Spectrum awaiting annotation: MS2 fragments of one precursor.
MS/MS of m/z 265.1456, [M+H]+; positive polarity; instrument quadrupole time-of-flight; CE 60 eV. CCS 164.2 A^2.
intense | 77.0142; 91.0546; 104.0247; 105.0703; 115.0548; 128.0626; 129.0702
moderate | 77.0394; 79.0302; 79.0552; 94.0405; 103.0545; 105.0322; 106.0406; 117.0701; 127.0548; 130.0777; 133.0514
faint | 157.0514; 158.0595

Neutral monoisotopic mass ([M+H]+): 265.1456 - 1.0073 = 264.1383 Da
Formula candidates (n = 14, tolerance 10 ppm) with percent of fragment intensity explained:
C13H17FN4O -1.2 ppm, 99%
C16H16N4 +3.1 ppm, 99%
C15H21ClN2 -3.8 ppm, 80%
C13H20N4S -9.6 ppm, 98%
Tied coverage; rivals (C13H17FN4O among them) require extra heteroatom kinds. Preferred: C16H16N4, +3.1 ppm, RDBE 11.
Diagnostic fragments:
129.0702 C10H9+, loss of C6H8N4
128.0626 C10H8+, loss of C6H9N4
115.0548 C9H7+, loss of C7H10N4
105.0703 C8H9+, loss of C8H8N4
77.0142 C4HN2+, loss of C12H16N2
Pieces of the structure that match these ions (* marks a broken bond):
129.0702 *CCC(*)c1ccccc1C
115.0548 *CC(*)c1ccccc1C
105.0703 *C(*)c1ccccc1C
77.0142 *c1cnc(*)cn1
Note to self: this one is Cc1ccccc1C1CCCN1c1cnc(C#N)cn1, C16H16N4.
